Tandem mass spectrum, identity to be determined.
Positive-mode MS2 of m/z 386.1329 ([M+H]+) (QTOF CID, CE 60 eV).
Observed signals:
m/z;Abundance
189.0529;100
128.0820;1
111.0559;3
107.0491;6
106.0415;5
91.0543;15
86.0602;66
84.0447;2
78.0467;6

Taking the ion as [M+H]+, the neutral mass is 386.1329 - 1.0073 = 385.1256 Da.
Elemental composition C17H18F3N3O4 (+1.8 ppm, RDBE 9), picked from 120 formulas within 10 ppm.
Explained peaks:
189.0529 C9H8F3O+, loss of C8H11N3O3
107.0491 C7H7O+, loss of C10H12F3N3O3
91.0543 C7H7+, loss of C10H12F3N3O4; benzyl/tropylium
86.0602 C4H8NO+, loss of C13H11F3N2O3
Substructure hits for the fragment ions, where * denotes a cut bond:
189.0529 *Cc1cccc(OCC(F)(F)F)c1
91.0543 *Cc1cccc(*)c1
86.0602 *C1COCCN1*
Spectrum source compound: Cc1nc(C2COCCN2C(=O)Cc2cccc(OCC(F)(F)F)c2)no1, C17H18F3N3O4.
